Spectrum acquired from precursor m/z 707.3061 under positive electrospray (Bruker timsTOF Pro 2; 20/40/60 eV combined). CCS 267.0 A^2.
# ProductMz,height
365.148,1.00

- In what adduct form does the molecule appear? [2M+Na]+
- Elemental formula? C19H22N2O4
- Precursor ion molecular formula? C38H44N4NaO8+
- What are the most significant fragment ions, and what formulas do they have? 365.148 C19H22N2NaO4+
